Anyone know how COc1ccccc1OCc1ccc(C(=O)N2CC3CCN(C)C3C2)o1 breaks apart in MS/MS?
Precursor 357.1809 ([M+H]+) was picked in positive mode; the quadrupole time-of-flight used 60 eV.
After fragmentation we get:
(80.0253, 0.185)[C5H4O+] (81.0571, 0.143)[C5H7N+] (82.0650, 0.277)[C5H8N+] (94.0653, 0.258)[C6H8N+] (95.0491, 0.113)[C6H7O+] (95.0731, 0.119)[C6H9N+] (96.0810, 1.000)[C6H10N+] (108.0208, 0.213)[C6H4O2+] (108.0810, 0.132)[C7H10N+] (110.0966, 0.684)[C7H12N+] (132.0809, 0.173)[C9H10N+] (160.0756, 0.254)[C10H10NO+]
Ion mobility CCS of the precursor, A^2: 179.5
